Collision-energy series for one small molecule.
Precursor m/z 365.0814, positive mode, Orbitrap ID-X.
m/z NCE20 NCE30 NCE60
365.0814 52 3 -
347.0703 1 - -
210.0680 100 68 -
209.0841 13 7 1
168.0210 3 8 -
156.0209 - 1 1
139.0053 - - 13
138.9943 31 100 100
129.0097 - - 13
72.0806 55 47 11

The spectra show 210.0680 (C11H13ClNO+) as the strongest signal at low energy, with 138.9943 (C7H4ClO+) taking its place at high energy.
{"adduct": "[M+H]+", "fragments": "210.0680 C11H13ClNO+; 209.0841 C11H14ClN2+; 138.9943 C7H4ClO+; 72.0806 C4H10N+", "formula": "C18H18Cl2N2O2", "smiles": "O=C(NCCCCNC(=O)c1cccc(Cl)c1)c1cccc(Cl)c1"}
